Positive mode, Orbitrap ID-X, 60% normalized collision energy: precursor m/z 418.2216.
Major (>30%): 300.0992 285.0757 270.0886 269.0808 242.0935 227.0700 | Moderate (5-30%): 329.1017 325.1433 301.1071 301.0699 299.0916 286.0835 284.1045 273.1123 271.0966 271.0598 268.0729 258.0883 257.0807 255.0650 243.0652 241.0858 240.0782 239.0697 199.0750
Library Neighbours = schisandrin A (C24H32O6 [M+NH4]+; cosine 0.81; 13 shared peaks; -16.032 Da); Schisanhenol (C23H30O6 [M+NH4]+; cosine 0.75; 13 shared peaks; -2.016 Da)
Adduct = [M+NH4]+
Formula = C23H28O6
Fragments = 301.1071 C17H17O5+, 300.0992 C17H16O5+, 299.0916 C17H15O5+, 285.0757 C16H13O5+, 273.1123 C16H17O4+, 270.0886 C16H14O4+, 269.0808 C16H13O4+, 242.0935 C15H14O3+
Np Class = Shikimates and Phenylpropanoids / Lignans / Dibenzocyclooctadienes lignans
Groups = methoxy; benzene ring
Smiles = COc1cc2c(c(OC)c1OC)-c1c(cc3c(c1OC)OCO3)CC(C)C(C)C2
Name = Schisandrin B
Reported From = Schisandra chinensis, Schisandra sphenanthera, among others
